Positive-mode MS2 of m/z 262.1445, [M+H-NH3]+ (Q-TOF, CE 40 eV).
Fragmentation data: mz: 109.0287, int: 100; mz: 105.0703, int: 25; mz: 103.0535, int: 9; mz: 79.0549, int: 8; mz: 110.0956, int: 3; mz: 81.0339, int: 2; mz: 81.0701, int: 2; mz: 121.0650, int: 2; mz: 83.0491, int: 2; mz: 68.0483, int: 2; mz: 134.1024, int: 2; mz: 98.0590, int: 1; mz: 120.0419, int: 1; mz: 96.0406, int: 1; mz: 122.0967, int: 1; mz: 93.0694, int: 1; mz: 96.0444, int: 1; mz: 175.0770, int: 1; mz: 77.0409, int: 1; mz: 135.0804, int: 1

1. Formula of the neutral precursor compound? C15H22N2O3
2. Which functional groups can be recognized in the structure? amide, primary amine, pyrrolidine, furan
3. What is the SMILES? NCc1ccc(C(=O)N2CCC(C3CCOCC3)C2)o1
